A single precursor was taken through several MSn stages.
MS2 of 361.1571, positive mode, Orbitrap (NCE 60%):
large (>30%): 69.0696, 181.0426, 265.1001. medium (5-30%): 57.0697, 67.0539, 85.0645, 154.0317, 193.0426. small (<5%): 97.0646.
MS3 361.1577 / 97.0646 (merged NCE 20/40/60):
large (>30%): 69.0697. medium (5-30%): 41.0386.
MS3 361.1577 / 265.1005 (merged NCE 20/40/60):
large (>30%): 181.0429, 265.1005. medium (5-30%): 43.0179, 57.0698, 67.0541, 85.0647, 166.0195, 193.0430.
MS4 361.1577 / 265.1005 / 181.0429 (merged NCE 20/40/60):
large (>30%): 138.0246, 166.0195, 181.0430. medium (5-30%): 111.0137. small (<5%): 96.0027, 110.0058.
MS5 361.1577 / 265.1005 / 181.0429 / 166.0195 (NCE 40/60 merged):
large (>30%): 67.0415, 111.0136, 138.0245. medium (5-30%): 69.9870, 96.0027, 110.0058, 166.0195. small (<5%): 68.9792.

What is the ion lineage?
C19H25N2O3S+, minus C13H16N2O2S gives C6H9O+
C19H25N2O3S+, minus C6H8O gives C13H17N2O2S+, minus C5H8O gives C8H9N2OS+, minus CH3 gives C7H6N2OS+
adduct: [M+H]+
formula: C19H24N2O3S
smiles: COc1ccc2sc(N(CC3CCCO3)C(=O)C3CCCC3)nc2c1
